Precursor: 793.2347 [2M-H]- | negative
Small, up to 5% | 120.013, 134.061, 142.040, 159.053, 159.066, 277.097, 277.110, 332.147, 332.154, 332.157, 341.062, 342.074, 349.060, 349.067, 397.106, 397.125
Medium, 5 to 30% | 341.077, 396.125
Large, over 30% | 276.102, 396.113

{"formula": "C19H19N5O3S", "fragments": "277.110 C16H13N4O-", "groups": "amide; sulfonamide; benzene ring; pyridine; pyrazole", "smiles": "Cc1ccc(S(=O)(=O)NC2CC2)cc1C(=O)Nc1ccn(-c2ccncc2)n1", "name": "5-(cyclopropylsulfamoyl)-2-methyl-N-[1-(pyridin-4-yl)-1H-pyrazol-3-yl]benzamide", "instrument": "Bruker timsTOF Pro 2", "collision_energy": "60 eV", "ccs": "265.0"}
